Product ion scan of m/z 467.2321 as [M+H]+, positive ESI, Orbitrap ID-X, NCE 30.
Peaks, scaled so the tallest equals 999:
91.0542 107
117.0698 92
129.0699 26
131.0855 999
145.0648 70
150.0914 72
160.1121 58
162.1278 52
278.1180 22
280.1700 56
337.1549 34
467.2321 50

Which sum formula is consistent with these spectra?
C30H30N2O3
SMILES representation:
CN(C(=O)C1C2C3C=CC(C4C(=O)N(Cc5ccccc5)C(=O)C34)C12)C1CC(c2ccccc2)C1
